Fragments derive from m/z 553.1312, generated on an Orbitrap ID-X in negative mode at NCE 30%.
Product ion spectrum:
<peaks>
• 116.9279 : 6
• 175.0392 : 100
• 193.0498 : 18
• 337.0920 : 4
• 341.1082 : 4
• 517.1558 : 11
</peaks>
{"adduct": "[M+Cl]-", "formula": "C22H30O14", "neutral_losses": "ClH (hydrogen chloride) to 517.1558", "np_class": "Shikimates and Phenylpropanoids / Phenylpropanoids (C6-C3)", "groups": "ester; phenol; alcohol; methoxy; glycoside; benzene ring", "name": "Sibiricose A5", "smiles": "COc1cc(C=CC(=O)OC2C(O)C(CO)OC2(CO)OC2OC(CO)C(O)C(O)C2O)ccc1O", "reported_from": "Polygala tenuifolia, Polygala sibirica, Polygala arillata"}
